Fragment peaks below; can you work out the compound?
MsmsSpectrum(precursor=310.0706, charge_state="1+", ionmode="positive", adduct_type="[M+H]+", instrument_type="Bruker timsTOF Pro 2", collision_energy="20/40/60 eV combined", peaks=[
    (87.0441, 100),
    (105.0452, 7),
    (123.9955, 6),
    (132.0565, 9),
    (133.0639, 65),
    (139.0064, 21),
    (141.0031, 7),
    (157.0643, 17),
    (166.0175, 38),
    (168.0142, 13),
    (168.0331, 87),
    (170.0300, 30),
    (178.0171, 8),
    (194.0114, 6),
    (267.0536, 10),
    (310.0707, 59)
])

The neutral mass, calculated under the [M+H]+ assumption, is 310.0706 - 1.0073 = 309.0633 Da.
Note: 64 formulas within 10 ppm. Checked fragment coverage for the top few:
C12H12ClN5O3 +1.5 ppm, 100%
C11H12N5O4P +2.0 ppm, 100%
C10H11N7O3S -3.5 ppm, 100%
Fragments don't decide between C12H12ClN5O3 and C11H12N5O4P here. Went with C12H12ClN5O3 (+1.5 ppm, RDBE 9).
Explained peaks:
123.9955 C6H3ClN+, loss of C6H10N4O3
87.0441 C4H7O2+, loss of C8H6ClN5O
This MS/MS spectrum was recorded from O1CCOCC1C(=O)Nc1cc(-n2cnnn2)ccc1Cl, which has the formula C12H12ClN5O3.
